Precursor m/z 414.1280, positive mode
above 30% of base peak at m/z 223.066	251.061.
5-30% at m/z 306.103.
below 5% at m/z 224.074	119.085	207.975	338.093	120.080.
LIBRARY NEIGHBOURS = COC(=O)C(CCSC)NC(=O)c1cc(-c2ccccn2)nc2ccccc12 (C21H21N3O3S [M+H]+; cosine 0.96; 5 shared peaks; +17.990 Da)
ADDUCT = [M+H]+
CANDIDATE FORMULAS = C21H20FN3O3S (-0.5 ppm), C10H20ClF4N7O4 (+1.4 ppm), C10H25F2N5O6S2 (-1.7 ppm), C16H23F3NO6P (-1.9 ppm); 88 CHNOPSFCl formulas within 5 ppm
FORMULA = C21H20FN3O3S
FRAGMENTS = 306.103 C18H13FN3O+, 251.061 C15H8FN2O+, 223.066 C14H8FN2+
SMILES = COC(=O)C(CCSC)NC(=O)c1cc(-c2ccccn2)nc2cc(F)ccc12
INSTRUMENT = Orbitrap ID-X
COLLISION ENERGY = NCE 45
